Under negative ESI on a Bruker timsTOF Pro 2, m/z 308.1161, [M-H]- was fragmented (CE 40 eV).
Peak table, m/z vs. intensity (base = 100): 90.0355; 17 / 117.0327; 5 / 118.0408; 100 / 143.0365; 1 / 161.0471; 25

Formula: C16H15N5O2
Smiles: CC(=O)Nc1ccc(CNC(=O)c2ccc3[nH]nnc3c2)cc1
